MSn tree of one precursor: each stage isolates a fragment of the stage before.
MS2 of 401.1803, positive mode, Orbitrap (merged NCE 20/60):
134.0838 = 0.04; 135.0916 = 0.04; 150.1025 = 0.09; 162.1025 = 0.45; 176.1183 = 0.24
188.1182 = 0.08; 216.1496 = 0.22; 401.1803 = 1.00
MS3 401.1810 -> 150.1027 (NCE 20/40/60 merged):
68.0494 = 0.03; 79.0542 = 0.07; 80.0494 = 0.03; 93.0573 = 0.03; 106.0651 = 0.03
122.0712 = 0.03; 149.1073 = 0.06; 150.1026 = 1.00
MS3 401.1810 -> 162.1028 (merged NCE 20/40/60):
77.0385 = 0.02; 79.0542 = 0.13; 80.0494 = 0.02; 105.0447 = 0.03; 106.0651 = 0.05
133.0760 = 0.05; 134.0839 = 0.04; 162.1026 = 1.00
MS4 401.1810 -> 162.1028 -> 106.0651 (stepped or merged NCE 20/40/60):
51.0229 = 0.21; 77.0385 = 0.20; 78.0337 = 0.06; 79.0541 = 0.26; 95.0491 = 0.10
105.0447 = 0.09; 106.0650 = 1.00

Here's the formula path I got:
C21H26FN4OS+ -(C13H14FNOS)-> C8H12N3+
C21H26FN4OS+ -(C12H14FNOS)-> C9H12N3+ -(C2H4N2)-> C7H8N+
{"adduct": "[M+H]+", "formula": "C21H25FN4OS", "smiles": "O=C(CSc1ccc(F)cc1)NC1CCN(c2cc3c(nn2)CCCC3)CC1"}
